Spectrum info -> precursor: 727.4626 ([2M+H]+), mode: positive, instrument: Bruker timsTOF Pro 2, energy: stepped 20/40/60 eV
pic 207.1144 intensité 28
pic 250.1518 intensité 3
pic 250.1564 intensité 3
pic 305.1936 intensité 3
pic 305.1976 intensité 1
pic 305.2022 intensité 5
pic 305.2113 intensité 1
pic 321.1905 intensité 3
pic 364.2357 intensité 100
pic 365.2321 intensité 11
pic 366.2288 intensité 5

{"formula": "C18H29N5O3", "precursor_ion": "C36H59N10O6+", "fragments": "364.2357 C18H30N5O3+, 207.1144 C11H15N2O2+", "smiles": "CCn1nc(C(=O)N2CCN(CC(=O)NC)CC2)c2c1C(C)OC(C)C2"}
